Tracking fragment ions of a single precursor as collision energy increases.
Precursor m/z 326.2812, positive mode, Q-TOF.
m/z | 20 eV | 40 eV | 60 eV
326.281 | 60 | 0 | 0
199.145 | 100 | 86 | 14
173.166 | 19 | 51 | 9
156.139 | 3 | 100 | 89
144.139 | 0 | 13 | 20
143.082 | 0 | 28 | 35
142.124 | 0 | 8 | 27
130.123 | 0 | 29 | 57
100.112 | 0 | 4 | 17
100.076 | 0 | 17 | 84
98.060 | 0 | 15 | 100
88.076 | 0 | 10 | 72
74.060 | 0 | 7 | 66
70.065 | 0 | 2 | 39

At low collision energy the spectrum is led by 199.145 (C10H19N2O2+); at high energy, 98.060 (C5H8NO+) takes over.
{"adduct": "[M+H]+", "fragments": "199.145 C10H19N2O2+, 173.166 C9H21N2O+, 156.139 C9H18NO+, 144.139 C8H18NO+, 143.082 C6H11N2O2+, 142.124 C8H16NO+, 130.123 C7H16NO+, 100.112 C6H14N+", "formula": "C18H35N3O2", "smiles": "CC(C)CN1CCOC(CNC(=O)NCCC2CCCCC2)C1"}
